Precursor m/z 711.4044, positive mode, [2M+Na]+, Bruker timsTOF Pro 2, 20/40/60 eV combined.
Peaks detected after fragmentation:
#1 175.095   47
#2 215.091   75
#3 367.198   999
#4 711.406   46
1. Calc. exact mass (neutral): 344.2073
2. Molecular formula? C16H24N8O
3. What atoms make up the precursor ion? C32H48N16NaO2+
4. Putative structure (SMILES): C1CCN(C(=O)Nc2ncn(C3CCCCC3)n2)CC1n1cncn1
5. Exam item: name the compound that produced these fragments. N-(1-cyclohexyl-1H-1,2,4-triazol-3-yl)-3-(1H-1,2,4-triazol-1-yl)piperidine-1-carboxamide
